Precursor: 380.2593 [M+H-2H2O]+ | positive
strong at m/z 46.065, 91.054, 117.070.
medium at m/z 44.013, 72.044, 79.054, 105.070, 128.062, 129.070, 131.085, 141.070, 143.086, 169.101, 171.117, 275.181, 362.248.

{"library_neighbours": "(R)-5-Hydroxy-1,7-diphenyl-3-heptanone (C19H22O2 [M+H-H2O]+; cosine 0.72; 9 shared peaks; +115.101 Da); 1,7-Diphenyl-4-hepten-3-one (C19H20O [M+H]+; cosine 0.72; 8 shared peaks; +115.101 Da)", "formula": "C25H37NO4", "class": "Fatty Acyls / Eicosanoids", "groups": "amide; alcohol; benzene ring", "name": "Bimatoprost", "smiles": "CCNC(=O)CCCC=CCC1C(O)CC(O)C1C=CC(O)CCc1ccccc1", "instrument": "Orbitrap ID-X", "collision_energy": "merged NCE 20/30/60"}
